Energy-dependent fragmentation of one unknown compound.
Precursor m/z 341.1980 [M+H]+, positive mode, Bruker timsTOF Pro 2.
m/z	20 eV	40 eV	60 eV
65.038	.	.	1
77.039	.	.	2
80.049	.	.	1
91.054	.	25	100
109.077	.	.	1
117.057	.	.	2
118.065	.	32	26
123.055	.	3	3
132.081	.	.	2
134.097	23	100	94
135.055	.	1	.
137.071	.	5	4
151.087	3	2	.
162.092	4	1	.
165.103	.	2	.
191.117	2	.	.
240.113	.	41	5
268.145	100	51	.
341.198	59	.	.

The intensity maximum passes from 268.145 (C16H18N3O+) at low energy to 91.054 (C7H7+) at high energy.
Q: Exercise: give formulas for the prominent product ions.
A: 268.145 C16H18N3O+, 240.113 C14H14N3O+, 134.097 C9H12N+, 118.065 C8H8N+, 91.054 C7H7+
Q: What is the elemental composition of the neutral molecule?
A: C19H24N4O2
Q: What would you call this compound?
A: 2-{4-ethoxy-5H,6H,7H,8H-pyrido[4,3-d]pyrimidin-6-yl}-N,N-dimethyl-2-phenylacetamide
Q: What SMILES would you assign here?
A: CCOc1ncnc2c1CN(C(C(=O)N(C)C)c1ccccc1)CC2
